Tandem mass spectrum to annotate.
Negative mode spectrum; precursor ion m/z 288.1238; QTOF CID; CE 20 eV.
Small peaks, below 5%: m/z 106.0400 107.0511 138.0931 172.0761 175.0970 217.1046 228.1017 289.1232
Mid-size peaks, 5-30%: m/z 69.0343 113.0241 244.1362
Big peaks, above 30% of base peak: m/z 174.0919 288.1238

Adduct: [M-H]-
Neutral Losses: CO2 (carbon dioxide) to 244.1362
Formula: C16H19NO4
Name: 4-{[1-(1-benzofuran-2-yl)ethyl](methyl)carbamoyl}butanoic acid
Smiles: CC(c1cc2ccccc2o1)N(C)C(=O)CCCC(=O)O
